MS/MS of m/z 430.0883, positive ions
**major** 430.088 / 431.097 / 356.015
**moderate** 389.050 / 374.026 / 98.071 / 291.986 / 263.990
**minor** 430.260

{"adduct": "[M]+", "candidate_formulas": "C10H19F5N6O3S2 (+1.9 ppm), C11H19ClF4N4O7 (+2.3 ppm), C17H23ClN4O3S2 (-2.7 ppm); 164 CHNOPSFCl formulas within 5 ppm", "formula": "C17H23ClN4O3S2", "fragments": "389.050 C14H18ClN4O3S2+, 374.026 C13H15ClN4O3S2+, 291.986 C10H11ClNO3S2+, 98.071 C4H8N3+", "smiles": "Cc1cc(NC(=O)C2CCN(S(=O)(=O)c3ccc(Cl)s3)CC2)n(C(C)C)n1", "instrument": "Orbitrap ID-X", "collision_energy": "NCE 20%"}
